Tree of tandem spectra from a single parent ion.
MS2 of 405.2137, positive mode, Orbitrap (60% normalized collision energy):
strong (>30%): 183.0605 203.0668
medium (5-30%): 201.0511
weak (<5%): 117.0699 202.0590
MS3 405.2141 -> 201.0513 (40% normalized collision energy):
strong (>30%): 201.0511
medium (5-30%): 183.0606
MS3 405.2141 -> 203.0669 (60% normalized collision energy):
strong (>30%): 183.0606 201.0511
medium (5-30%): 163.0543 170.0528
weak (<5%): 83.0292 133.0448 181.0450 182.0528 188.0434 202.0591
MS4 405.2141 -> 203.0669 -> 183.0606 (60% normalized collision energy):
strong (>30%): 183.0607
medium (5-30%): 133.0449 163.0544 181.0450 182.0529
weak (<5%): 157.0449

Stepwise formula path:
C26H27F2N2+ -(C13H20N2)-> C13H7F2+
C26H27F2N2+ -(C13H18N2)-> C13H9F2+ -(FH)-> C13H8F+
What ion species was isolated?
[M+H]+
Neutral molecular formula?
C26H26F2N2
Chemical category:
Benzene and substituted derivatives / Diphenylmethanes
Annotated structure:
Fc1ccc(C(c2ccc(F)cc2)N2CCN(CC=Cc3ccccc3)CC2)cc1
Title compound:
flunarizine
